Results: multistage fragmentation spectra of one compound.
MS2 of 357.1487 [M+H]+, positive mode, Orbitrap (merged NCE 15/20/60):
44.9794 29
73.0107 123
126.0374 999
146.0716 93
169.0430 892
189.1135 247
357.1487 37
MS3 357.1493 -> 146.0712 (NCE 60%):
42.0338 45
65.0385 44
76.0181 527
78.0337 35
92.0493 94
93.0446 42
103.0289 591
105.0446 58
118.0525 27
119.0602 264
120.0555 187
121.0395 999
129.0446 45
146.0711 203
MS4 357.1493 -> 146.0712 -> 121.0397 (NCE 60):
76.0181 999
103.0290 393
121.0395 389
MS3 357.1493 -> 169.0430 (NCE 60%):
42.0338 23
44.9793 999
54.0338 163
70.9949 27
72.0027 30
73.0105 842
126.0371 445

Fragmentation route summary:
C17H21N6OS+ -(C9H13N3OS)-> C8H8N3+
C17H21N6OS+ -(C10H12N4)-> C7H9N2OS+
Q: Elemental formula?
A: C17H20N6OS
Q: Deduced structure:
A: Cc1csc(C(C)NC(=O)N2CCN(c3ccc(C#N)cn3)CC2)n1
Q: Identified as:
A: 4-(5-cyanopyridin-2-yl)-N-[1-(4-methyl-1,3-thiazol-2-yl)ethyl]piperazine-1-carboxamide
